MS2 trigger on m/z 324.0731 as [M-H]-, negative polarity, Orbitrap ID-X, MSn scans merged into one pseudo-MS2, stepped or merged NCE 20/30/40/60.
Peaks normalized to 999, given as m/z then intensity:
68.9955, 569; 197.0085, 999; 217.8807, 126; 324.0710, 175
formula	C12H15ClF3N3O2
smiles	Cc1c(Cl)c(C(F)(F)F)nn1CC(=O)NCC1CCCO1
